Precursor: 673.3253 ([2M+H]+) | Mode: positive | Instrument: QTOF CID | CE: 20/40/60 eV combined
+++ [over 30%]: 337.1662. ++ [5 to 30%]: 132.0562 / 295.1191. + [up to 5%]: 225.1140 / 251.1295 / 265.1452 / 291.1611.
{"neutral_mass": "336.1586", "formula": "C19H20N4O2", "fragments": "337.1662 C19H21N4O2+; 295.1191 C16H15N4O2+; 251.1295 C15H15N4+; 225.1140 C13H13N4+; 132.0562 C7H6N3+", "groups": "amide; benzene ring; pyridine", "name": "2-(prop-2-en-1-yloxy)-N-[4-({[1,2,4]triazolo[4,3-a]pyridin-3-yl}methyl)phenyl]propanamide", "smiles": "c1(Cc2nnc3ccccn23)ccc(NC(=O)C(C)OCC=C)cc1"}
